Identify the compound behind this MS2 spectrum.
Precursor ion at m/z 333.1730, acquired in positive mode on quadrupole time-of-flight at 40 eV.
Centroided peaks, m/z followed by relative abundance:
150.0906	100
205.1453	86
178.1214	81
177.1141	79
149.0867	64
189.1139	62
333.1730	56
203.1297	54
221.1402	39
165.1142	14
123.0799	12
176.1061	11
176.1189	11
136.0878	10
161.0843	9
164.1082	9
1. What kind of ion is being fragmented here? [M+H]+
2. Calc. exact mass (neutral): 332.1649
3. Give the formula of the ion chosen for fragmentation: C17H22FN4O2+
4. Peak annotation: 205.1453 C11H17N4+, 189.1139 C10H13N4+, 150.0906 C9H12NO+
5. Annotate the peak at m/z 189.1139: C10H13N4+
6. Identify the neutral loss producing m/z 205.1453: C6H5FO2
7. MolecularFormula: C17H21FN4O2
8. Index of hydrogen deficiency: 9
9. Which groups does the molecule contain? alcohol, aniline nitrogen, benzene ring, pyrrolidine, pyrimidine, aryl fluoride
10. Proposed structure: OC(CNc1cc(N2CCCC2)ncn1)COc1cccc(F)c1
